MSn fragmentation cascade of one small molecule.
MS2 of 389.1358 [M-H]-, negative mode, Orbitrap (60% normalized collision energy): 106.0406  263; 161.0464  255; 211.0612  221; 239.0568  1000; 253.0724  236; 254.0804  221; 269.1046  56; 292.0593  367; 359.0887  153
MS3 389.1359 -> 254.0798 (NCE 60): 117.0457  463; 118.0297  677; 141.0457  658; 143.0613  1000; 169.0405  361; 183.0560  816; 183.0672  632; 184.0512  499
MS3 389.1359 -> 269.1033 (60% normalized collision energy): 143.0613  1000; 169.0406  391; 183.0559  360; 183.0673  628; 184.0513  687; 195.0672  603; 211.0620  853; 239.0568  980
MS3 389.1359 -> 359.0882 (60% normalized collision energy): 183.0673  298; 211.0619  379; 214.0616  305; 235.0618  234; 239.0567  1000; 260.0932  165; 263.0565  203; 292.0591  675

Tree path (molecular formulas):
C20H17N6O3- -(C7H7N2O)-> C13H10N4O2-
C20H17N6O3- -(C6H4N2O)-> C14H13N4O2-
C20H17N6O3- -(C2H6)-> C18H11N6O3-
Question: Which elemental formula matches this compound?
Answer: C20H18N6O3
Question: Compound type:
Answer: Organoheterocyclic compounds > Diazines > Pyrimidines and pyrimidine derivatives
Question: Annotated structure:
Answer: COc1ccc(-c2cc3nccn3c(Nc3ncccc3C(N)=O)n2)cc1OC
Question: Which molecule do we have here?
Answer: BAY 61-3606
